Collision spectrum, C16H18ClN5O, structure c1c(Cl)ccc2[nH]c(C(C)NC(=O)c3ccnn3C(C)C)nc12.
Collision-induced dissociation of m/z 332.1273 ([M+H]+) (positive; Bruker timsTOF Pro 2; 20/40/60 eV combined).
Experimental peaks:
+++ [30-100%]: 179.0381 [C9H8ClN2+],332.1277 [C16H19ClN5O+]
++ [5-30%]: 95.0249,126.0115,137.0719,144.0688 [C9H8N2+],290.0811 [C13H13ClN5O+]
+ [0-5%]: 99.0004,143.0613,153.0224 [C7H6ClN2+]
